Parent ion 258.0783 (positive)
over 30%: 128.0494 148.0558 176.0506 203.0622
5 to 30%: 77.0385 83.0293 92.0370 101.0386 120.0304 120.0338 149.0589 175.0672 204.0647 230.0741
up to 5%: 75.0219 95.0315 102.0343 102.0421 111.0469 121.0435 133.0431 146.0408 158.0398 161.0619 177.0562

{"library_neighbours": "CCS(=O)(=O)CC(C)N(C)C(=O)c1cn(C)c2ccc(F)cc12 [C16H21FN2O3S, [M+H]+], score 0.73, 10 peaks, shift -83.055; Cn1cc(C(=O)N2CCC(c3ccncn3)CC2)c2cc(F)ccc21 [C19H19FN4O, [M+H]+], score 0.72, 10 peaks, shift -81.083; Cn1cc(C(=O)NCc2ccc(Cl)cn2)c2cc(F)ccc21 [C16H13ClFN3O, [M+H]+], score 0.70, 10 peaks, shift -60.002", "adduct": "[M+H]+", "candidate_formulas": "C12H8FN5O (-1.0 ppm), C7H8F5N5 (+4.0 ppm), C7H17ClN3O3P (+5.5 ppm), C6H10F3N5O3 (-9.9 ppm); 23 CHNOPSFCl formulas within 10 ppm", "formula": "C12H8FN5O", "precursor_ion": "C12H9FN5O+", "fragments": "77.0385 C6H5+", "diagnostic_ions": "77.0385 = phenyl", "rdbe": "11", "smiles": "O=C(Nc1ccccc1F)c1ccc2nnnn2c1", "name": "N-(2-fluorophenyl)-[1,2,3,4]tetrazolo[1,5-a]pyridine-6-carboxamide", "instrument": "Bruker timsTOF Pro 2", "collision_energy": "20/40/60 eV combined", "ccs": "159.2"}
